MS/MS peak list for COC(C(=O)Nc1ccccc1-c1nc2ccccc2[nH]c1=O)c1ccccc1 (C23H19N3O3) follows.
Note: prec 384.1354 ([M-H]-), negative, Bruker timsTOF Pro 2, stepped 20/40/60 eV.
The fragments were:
384.1355 1.00 (C23H18N3O3-);
236.0827 0.50 (C14H10N3O-);
235.0743 0.03;
218.0723 0.66 (C14H8N3-);
208.0875 0.06 (C13H10N3-);
207.0794 0.03
Collision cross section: 192.8
